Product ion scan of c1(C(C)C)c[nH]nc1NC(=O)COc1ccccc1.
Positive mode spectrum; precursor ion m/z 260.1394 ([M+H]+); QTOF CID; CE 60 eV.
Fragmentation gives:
77.039(1.00) (C6H5+) | 110.071(0.48) (C5H8N3+) | 107.060(0.32) (C6H7N2+) | 83.048(0.25) | 96.056(0.24) (C4H6N3+) | 69.045(0.18) (C3H5N2+) | 122.072(0.16) (C6H8N3+) | 93.045(0.14) (C5H5N2+) | 83.060(0.14) | 80.049(0.14) (C5H6N+) | 124.087(0.13) (C6H10N3+) | 82.065(0.12) | 79.054(0.09) (C6H7+) | 107.049(0.07) (C7H7O+) | 97.076(0.04) (C5H9N2+) | 92.050(0.04) (C6H6N+)
CCS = 163.2
